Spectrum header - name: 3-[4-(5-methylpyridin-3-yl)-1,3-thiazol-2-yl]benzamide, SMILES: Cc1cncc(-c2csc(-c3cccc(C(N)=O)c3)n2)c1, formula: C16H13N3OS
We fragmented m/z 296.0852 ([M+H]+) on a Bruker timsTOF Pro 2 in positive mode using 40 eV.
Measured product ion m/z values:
strong (>30%): 150.038 253.081 [C15H13N2S+] 296.086 [C16H14N3OS+]
medium (5-30%): 117.058 118.066 134.007 149.030 251.065 [C15H11N2S+] 278.076 [C16H12N3S+]
Collision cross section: 176.7
